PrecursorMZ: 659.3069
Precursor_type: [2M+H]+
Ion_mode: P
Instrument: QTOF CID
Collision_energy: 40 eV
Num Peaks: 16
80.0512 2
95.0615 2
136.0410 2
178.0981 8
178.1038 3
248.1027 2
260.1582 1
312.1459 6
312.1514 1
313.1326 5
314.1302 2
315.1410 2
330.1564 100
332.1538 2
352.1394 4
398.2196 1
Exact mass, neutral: 329.1488
Elemental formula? C16H19N5O3
What's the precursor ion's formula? C32H39N10O6+
Assigned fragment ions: 330.1564 C16H20N5O3+; 312.1459 C16H18N5O2+; 178.0981 C9H12N3O+
Report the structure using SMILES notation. COc1ccc(C(=O)NC2CCC(=O)NC2c2nccn2C)cn1
What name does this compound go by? 6-methoxy-N-[(2R,3R)-2-(1-methyl-1H-imidazol-2-yl)-6-oxopiperidin-3-yl]pyridine-3-carboxamide
